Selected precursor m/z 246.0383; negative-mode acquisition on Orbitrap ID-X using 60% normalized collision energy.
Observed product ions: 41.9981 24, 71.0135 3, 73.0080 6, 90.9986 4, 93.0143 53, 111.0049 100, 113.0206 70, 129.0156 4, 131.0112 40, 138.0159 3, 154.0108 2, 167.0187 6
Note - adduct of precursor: [M-H]-. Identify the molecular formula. C10H8F3NO3. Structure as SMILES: CC(NC(=O)c1ccc(F)c(F)c1F)C(=O)O.
